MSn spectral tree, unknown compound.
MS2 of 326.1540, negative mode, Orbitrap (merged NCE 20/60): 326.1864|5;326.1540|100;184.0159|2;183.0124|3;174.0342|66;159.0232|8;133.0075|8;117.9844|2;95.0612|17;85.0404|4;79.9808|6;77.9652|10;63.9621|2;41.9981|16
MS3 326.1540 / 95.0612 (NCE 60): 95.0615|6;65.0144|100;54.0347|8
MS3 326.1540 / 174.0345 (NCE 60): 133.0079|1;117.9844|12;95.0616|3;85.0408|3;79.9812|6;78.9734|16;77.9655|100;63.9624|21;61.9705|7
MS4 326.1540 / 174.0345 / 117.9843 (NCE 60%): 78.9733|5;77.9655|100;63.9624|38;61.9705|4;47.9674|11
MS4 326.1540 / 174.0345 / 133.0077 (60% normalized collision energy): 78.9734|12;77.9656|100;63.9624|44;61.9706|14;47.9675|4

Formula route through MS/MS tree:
C15H24N3O3S-, minus C10H17NO3S gives C5H7N2-
C15H24N3O3S-, minus C10H16O gives C5H8N3O2S-, minus C2H3N gives C3H5N2O2S-
Question: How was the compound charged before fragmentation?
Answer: [M-H]-
Question: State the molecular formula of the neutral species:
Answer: C15H25N3O3S
Question: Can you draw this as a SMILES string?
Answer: Cc1nn(C)cc1S(=O)(=O)NC(=O)CC1CCC(C)(C)CC1
